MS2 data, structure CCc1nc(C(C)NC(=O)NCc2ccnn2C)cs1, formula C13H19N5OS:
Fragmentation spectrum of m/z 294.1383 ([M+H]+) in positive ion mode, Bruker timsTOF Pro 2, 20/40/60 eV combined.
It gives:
Intense (30-100%): 140.054. Moderate (5-30%): 85.011 95.061 125.030 142.050 157.080. Faint (0-5%): 112.088 155.094 183.060.
Ion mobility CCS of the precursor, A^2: 165.5
